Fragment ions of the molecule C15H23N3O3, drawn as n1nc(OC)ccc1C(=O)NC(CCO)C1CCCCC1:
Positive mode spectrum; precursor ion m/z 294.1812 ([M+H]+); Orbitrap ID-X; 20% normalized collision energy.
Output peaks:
>30%: 154.0612
5-30%: 67.0542 81.0699 123.1169 140.1435 155.0451 276.1710 294.1814
<5%: 95.0856 136.0506
